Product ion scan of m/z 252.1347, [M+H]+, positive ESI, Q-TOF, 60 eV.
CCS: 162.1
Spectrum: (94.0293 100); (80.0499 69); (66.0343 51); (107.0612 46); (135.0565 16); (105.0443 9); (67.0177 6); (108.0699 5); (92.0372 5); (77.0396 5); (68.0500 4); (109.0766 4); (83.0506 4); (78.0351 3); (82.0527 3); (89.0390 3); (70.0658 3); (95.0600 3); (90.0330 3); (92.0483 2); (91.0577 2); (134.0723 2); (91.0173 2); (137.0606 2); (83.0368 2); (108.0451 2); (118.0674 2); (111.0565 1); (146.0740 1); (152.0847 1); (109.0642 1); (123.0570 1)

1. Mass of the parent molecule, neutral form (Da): 251.1270
2. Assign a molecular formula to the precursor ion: C12H18N3O3+
3. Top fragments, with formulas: 94.0293 C5H4NO+; 80.0499 C5H6N+; 66.0343 C4H4N+
4. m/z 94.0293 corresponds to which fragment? C5H4NO+
5. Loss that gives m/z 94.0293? C7H14N2O2
6. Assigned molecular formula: C12H17N3O3
7. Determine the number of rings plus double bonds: 6
8. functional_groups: amide; alcohol; pyrimidine
9. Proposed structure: Cc1ncc(C(=O)NCC2(O)CCOC2)c(C)n1
